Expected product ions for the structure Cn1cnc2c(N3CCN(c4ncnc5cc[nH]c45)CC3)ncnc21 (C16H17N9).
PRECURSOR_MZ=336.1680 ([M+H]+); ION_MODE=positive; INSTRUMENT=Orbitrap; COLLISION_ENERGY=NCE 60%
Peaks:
strong (>30%): 202.1085 [C10H12N5+] 176.0929 [C8H10N5+] 161.0819 [C8H9N4+]
medium (5-30%): 187.0977 [C10H11N4+] 149.0819 [C7H9N4+] 134.0710 133.0506 [C6H5N4+] 44.0494 [C2H6N+]
weak (<5%): 151.0611 144.0553 [C8H6N3+] 135.0663 [C6H7N4+] 120.0554 [C6H6N3+] 95.0598 93.0445 70.0649 [C4H8N+]
